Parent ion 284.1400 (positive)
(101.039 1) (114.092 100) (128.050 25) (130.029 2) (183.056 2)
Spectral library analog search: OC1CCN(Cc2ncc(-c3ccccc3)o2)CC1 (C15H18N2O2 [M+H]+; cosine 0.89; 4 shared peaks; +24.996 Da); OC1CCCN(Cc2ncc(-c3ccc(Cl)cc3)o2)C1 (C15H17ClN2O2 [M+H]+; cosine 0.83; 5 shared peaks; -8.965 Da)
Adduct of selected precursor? [M+H]+
Formula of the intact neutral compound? C16H17N3O2
For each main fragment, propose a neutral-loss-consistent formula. 128.050 C9H6N+, 114.092 C6H12NO+
m/z 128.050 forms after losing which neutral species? C7H12N2O2
Identify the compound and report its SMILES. CC1COCCN1Cc1ncc(-c2ccc(C#N)cc2)o1
So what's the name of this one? 4-(2-{[(3R)-3-methylmorpholin-4-yl]methyl}-1,3-oxazol-5-yl)benzonitrile
Which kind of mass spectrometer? Bruker timsTOF Pro 2
CE: 40 eV
Collision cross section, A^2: 173.8
